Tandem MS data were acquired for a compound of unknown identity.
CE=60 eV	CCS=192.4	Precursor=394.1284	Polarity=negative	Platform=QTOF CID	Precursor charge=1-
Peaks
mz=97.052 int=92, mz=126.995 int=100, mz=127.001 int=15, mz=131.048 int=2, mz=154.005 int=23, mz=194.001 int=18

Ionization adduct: [M+HCOO]-. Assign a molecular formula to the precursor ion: C17H21ClN5O4-. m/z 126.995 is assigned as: C6H4ClO-. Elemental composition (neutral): C16H20ClN5O2. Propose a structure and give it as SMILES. c1(Cl)ccc2c(c1)OCCCC2NC(=O)NCc1nncn1CC.
